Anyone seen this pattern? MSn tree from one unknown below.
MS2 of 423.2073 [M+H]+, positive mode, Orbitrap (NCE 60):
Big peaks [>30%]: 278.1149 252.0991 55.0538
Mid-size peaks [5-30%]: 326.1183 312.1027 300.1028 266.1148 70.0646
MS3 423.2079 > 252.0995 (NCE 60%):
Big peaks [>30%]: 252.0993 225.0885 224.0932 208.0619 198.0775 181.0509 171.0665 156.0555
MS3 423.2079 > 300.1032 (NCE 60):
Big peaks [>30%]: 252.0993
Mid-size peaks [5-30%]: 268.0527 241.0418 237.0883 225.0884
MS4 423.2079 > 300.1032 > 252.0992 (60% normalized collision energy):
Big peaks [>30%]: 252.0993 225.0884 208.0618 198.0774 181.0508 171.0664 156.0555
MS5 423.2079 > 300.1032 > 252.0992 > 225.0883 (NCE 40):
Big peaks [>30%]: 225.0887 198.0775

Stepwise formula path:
C21H27N8S+ -(C9H17NS)-> C12H10N7+
Q: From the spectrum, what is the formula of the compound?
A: C21H26N8S
Q: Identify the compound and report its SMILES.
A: CSc1ccccc1Nc1nc(N2CCNCC2)nc2c(NCC3CC3)ncnc12
Q: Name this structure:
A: KHK-IN-1
